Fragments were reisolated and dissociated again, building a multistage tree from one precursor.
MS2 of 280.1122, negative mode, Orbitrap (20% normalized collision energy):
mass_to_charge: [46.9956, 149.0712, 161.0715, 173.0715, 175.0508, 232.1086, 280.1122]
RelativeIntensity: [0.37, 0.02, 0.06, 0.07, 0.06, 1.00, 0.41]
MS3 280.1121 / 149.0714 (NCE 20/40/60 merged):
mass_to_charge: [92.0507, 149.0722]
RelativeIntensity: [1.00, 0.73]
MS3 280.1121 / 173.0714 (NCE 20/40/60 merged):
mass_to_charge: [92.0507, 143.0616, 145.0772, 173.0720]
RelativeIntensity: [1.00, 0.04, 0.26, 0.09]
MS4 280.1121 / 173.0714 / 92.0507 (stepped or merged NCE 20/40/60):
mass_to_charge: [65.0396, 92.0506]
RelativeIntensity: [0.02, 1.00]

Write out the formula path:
C13H18N3O2S-, minus C5H9NOS gives C8H9N2O-
C13H18N3O2S-, minus C3H9NOS gives C10H9N2O-, minus C4H3NO gives C6H6N-
Precursor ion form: [M-H]-
Empirical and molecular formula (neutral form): C13H19N3O2S
Tentative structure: CNC(=O)c1cccc(NC(=O)C(N)CCSC)c1
